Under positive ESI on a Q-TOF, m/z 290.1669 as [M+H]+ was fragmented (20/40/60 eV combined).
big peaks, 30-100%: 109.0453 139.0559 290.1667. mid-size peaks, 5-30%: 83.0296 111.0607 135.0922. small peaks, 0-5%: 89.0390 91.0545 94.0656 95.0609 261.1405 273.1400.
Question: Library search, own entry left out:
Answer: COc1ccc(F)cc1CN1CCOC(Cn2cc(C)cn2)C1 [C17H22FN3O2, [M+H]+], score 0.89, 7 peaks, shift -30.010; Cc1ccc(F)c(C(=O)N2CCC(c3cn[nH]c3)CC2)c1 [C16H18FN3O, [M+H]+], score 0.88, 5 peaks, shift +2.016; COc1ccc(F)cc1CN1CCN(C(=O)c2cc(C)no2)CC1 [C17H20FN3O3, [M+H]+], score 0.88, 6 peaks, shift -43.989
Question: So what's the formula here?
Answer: C16H20FN3O
Question: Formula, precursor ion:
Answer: C16H21FN3O+
Question: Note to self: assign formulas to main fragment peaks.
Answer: 273.1400 C16H18FN2O+; 139.0559 C8H8FO+; 135.0922 C8H11N2+; 111.0607 C7H8F+; 109.0453 C7H6F+; 95.0609 C5H7N2+; 83.0296 C5H4F+
Question: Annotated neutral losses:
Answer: H3N (ammonia) to 273.1400
Question: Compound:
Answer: 4-{1-[(5-fluoro-2-methoxyphenyl)methyl]pyrrolidin-2-yl}-1-methyl-1H-pyrazole
Question: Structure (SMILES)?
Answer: c1nn(C)cc1C1CCCN1Cc1cc(F)ccc1OC
